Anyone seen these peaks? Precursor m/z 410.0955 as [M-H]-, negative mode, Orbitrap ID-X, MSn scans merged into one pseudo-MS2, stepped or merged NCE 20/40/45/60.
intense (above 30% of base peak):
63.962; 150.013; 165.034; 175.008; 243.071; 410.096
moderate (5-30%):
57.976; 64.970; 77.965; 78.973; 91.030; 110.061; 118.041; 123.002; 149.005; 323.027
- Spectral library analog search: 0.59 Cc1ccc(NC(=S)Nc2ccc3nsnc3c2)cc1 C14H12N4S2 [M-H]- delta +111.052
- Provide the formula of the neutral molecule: C16H21N5O4S2
- Assign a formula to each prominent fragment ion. 243.071 C12H11N4S-; 165.034 C4H9N2O3S-; 150.013 C6H4N3S-
- Can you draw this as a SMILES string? O=C(Nc1cccc2nsnc12)C1CCN(S(=O)(=O)N2CCOCC2)CC1
- What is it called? N-(2,1,3-BENZOTHIADIAZOL-4-YL)-1-(MORPHOLINE-4-SULFONYL)PIPERIDINE-4-CARBOXAMIDE
